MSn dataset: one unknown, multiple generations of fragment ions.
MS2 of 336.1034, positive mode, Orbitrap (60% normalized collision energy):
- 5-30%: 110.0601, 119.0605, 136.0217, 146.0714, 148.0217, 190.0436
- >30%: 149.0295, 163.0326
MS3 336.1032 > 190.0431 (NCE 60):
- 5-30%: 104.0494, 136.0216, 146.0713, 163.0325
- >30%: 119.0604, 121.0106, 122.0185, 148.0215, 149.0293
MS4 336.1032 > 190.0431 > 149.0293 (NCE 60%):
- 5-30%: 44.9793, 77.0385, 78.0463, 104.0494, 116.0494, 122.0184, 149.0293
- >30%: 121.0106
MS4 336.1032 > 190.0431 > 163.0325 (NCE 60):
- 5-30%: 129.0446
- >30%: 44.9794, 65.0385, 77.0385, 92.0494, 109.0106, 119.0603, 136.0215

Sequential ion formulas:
C16H14N7S+ -(C7H6N4)-> C9H8N3S+ -(CHN2)-> C8H7NS+
C16H14N7S+ -(C7H6N4)-> C9H8N3S+ -(CHN)-> C8H7N2S+
ADDUCT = [M+H]+
FORMULA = C16H13N7S
SMILES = Cc1cccnc1Nc1nc(-c2cccc(-n3cnnn3)c2)cs1
